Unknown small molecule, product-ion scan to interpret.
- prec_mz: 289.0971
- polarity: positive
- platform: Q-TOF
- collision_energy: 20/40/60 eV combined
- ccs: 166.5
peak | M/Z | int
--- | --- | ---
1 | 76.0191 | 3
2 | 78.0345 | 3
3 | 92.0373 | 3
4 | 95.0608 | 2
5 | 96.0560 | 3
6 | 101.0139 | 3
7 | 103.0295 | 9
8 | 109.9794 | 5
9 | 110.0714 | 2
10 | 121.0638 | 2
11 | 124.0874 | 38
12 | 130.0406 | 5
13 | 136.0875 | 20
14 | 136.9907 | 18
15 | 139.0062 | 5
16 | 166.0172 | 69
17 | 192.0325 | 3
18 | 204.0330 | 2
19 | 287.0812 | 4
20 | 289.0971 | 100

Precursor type [M+H]+; M(neutral) = 289.0971 - 1.0073 = 288.0898 Da.
Got 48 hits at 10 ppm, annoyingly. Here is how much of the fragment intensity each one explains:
C9H14FN6O2P -0.6 ppm, 96%
C10H14ClFN6O -1.2 ppm, 92%
C10H16N4O4S +2.1 ppm, 92%
C13H13ClN6 +2.8 ppm, 99%
C11H9FN8O +5.2 ppm, 88%
The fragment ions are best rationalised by C13H13ClN6 (delta +2.8 ppm, RDBE 10).
Product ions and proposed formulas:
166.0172 C7H5ClN3+, loss of C6H9N3
139.0062 C6H4ClN2+, loss of C7H10N4
136.9907 C6H2ClN2+, loss of C7H12N4
136.0875 C7H10N3+, loss of C6H4ClN3
130.0406 C7H4N3+, loss of C6H10ClN3
124.0874 C6H10N3+, loss of C7H4ClN3
109.9794 C5HClN+, loss of C8H13N5
103.0295 C6H3N2+, loss of C7H11ClN4
96.0560 C4H6N3+, loss of C9H8ClN3
Taken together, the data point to 5-chloro-6-[3-(5-methyl-1H-1,2,4-triazol-3-yl)pyrrolidin-1-yl]pyridine-3-carbonitrile (C13H13ClN6; Cc1nc(C2CCN(c3ncc(C#N)cc3Cl)C2)n[nH]1).
